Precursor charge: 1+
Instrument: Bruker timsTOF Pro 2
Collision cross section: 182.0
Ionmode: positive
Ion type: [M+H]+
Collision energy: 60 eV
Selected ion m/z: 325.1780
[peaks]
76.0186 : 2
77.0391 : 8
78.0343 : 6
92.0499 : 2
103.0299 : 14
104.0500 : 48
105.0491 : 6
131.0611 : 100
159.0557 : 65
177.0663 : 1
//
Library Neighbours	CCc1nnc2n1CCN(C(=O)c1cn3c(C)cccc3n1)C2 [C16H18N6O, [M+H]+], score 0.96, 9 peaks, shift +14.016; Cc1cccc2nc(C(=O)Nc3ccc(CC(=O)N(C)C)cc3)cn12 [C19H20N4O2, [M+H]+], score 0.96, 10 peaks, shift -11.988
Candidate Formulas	C15H25N4O2P (-2.4 ppm), C17H20N6O (+2.7 ppm), C16H25ClN4O (-3.0 ppm), C16H27F3OS (-8.5 ppm); 35 CHNOPSFCl formulas within 10 ppm
Formula	C17H20N6O
Groups	amide; pyridine; imidazole
Smiles	Cc1cccc2nc(C(=O)N3CCn4c(nnc4C(C)C)C3)cn12
Name	7-{5-methylimidazo[1,2-a]pyridine-2-carbonyl}-3-(propan-2-yl)-5H,6H,7H,8H-[1,2,4]triazolo[4,3-a]pyrazine
